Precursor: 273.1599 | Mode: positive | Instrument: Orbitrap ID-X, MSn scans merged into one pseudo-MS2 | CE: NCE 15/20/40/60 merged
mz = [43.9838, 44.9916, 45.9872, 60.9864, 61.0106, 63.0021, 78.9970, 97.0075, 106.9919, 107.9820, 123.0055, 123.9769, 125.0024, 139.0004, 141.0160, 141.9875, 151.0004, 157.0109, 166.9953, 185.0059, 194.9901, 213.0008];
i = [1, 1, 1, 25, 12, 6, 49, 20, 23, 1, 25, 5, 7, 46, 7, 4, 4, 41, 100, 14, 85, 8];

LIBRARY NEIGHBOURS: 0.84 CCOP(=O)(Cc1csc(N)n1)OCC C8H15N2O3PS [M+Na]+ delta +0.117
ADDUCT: [M+H-H2O]+
FORMULA: C16H22N2O3
FRAGMENTS: 97.0075 C8H+
SMILES: O=C(CCC1CCCNC1)NCc1ccccc1C(=O)O
